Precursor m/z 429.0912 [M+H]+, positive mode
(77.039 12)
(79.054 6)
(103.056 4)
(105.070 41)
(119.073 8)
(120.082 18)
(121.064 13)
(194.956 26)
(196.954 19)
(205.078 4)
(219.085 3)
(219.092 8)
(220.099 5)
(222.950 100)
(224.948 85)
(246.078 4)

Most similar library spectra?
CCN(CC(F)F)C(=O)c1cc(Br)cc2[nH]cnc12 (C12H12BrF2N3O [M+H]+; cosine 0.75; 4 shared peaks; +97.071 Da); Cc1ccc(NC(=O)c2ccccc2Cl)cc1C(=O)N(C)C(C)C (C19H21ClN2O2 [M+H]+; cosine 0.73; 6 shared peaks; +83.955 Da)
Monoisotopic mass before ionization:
428.0848
Molecular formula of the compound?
C20H21BrN4O2
Identify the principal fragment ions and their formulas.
222.950 C8H4BrN2O+; 194.956 C7H4BrN2+; 120.082 C8H10N+; 119.073 C8H9N+; 105.070 C8H9+; 103.056 C8H7+; 79.054 C6H7+; 77.039 C6H5+
Anyone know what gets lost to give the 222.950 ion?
C12H18N2O
Can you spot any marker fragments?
77.039 = phenyl
Unsaturation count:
12
Compound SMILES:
O=C(NCc1cccc(CN2CCOCC2)c1)c1cc(Br)cc2[nH]cnc12
Instrument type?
Bruker timsTOF Pro 2
Energy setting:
60 eV
CCS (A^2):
189.0
